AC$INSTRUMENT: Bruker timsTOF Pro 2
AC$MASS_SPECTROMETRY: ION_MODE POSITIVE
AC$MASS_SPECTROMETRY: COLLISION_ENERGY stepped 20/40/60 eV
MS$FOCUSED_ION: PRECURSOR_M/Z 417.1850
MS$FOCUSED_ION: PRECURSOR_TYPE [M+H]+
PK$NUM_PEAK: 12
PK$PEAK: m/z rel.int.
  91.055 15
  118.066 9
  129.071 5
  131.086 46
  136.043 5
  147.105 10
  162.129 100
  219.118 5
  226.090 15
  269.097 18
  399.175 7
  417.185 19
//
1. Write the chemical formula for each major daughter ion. 226.090 C11H16NO2S+, 162.129 C11H16N+, 147.105 C10H13N+, 131.086 C10H11+, 91.055 C7H7+
2. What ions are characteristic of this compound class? 91.055 = benzyl/tropylium
3. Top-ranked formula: C22H28N2O4S
4. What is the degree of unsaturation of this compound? 10
5. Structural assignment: CCN(CC)S(=O)(=O)c1ccc(CNC(=O)C2(O)CCc3ccccc3C2)cc1
